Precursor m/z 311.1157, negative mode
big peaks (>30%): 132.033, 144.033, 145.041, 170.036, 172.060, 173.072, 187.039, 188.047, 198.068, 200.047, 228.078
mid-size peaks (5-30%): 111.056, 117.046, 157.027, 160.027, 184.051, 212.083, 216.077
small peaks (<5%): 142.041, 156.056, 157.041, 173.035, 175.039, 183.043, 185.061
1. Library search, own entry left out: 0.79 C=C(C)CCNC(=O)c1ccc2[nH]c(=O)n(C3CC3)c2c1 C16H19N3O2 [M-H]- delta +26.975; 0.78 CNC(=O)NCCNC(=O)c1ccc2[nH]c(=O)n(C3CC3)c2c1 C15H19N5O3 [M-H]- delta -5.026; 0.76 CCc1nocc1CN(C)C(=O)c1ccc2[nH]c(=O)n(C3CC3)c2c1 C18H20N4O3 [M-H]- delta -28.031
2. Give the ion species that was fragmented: [M-H]-
3. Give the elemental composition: C16H16N4O3
4. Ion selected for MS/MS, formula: C16H15N4O3-
5. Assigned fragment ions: 200.047 C10H6N3O2-, 198.068 C11H8N3O-, 173.072 C10H9N2O-, 145.041 C8H5N2O-, 132.033 C7H4N2O-
6. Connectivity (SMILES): C#CCNC(=O)CNC(=O)c1ccc2[nH]c(=O)n(C3CC3)c2c1
7. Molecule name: 2-[(3-cyclopropyl-2-oxo-2,3-dihydro-1H-1,3-benzodiazol-5-yl)formamido]-N-(prop-2-yn-1-yl)acetamide
8. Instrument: Bruker timsTOF Pro 2
9. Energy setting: 40 eV
10. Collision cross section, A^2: 182.3
